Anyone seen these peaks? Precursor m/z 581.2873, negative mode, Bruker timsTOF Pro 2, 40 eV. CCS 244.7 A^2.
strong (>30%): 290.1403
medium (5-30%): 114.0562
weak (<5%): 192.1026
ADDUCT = [2M-H]-
FORMULA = C16H21NO4
PRECURSOR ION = C32H41N2O8-
FRAGMENTS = 290.1403 C16H20NO4-; 114.0562 C5H8NO2-
GROUPS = carboxylic acid; amide; benzene ring
SMILES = Cc1cccc(CC(CNC(=O)C2CCOC2)C(=O)O)c1
